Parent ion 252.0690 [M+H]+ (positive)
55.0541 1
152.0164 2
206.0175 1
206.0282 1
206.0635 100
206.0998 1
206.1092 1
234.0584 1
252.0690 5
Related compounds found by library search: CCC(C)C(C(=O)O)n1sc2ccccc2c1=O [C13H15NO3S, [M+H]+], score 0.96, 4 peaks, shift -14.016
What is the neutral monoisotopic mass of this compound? 251.0616
What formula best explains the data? C12H13NO3S
Connectivity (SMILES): c1cccc2sn(C(C(=O)O)C(C)C)c(=O)c12
Instrument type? Orbitrap ID-X
CE: NCE 20
